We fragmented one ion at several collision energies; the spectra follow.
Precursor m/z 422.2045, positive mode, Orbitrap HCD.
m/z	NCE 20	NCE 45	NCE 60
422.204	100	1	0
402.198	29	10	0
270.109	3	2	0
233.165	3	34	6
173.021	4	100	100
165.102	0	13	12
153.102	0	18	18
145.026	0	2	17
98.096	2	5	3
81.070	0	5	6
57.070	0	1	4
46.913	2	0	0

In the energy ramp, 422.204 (C22H27F3N3O2+) starts as the base peak and 173.021 (C8H4F3O+) ends as it.
Q: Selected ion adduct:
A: [M+H]+
Q: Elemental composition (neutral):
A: C22H26F3N3O2
Q: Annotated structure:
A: CC(C)(C)c1ccc(=O)n(CC2CCN(C(=O)c3ccccc3C(F)(F)F)CC2)n1
Q: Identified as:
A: 6-tert-butyl-2-({1-[2-(trifluoromethyl)benzoyl]piperidin-4-yl}methyl)-2,3-dihydropyridazin-3-one
